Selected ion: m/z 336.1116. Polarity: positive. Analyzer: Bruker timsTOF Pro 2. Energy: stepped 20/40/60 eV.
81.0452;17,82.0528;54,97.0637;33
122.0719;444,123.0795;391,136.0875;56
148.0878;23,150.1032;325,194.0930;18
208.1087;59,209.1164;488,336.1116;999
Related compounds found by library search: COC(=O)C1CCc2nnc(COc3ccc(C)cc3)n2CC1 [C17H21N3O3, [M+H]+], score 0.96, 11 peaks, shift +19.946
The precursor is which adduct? [M+H]+
Formula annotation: C16H18ClN3O3
Label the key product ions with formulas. 208.1087 C10H14N3O2+; 150.1032 C8H12N3+; 136.0875 C7H10N3+; 122.0719 C6H8N3+; 97.0637 C6H9O+
Neutral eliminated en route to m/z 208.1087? C6H5ClO
Molecular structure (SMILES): COC(=O)C1CCc2nnc(COc3ccc(Cl)cc3)n2CC1
